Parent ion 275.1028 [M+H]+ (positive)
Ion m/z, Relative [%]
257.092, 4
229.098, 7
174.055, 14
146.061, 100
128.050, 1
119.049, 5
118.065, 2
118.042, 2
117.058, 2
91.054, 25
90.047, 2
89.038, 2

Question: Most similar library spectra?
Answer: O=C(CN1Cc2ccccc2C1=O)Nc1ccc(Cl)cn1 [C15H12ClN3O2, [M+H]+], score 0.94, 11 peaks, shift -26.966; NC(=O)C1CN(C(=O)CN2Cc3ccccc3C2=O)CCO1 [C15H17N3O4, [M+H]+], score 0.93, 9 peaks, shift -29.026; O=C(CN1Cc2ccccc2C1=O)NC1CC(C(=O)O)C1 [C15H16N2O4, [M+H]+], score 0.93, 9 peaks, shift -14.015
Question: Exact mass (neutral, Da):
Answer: 274.0954
Question: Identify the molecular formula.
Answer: C14H14N2O4
Question: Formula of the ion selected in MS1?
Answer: C14H15N2O4+
Question: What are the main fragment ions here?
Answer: 257.092 C14H13N2O3+, 229.098 C13H13N2O2+, 174.055 C10H8NO2+, 146.061 C9H8NO+, 119.049 C8H7O+, 91.054 C7H7+
Question: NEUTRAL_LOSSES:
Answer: H2O (water) to 257.092; CH2O2 (formic acid (or H2O + CO)) to 229.098
Question: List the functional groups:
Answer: carboxylic acid; amide; lactam; benzene ring
Question: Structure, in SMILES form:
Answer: O=C(CN1Cc2ccccc2C1=O)NC1(C(=O)O)CC1
Question: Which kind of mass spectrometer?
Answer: Bruker timsTOF Pro 2
Question: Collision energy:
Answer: 20/40/60 eV combined
Question: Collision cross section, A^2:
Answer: 159.9
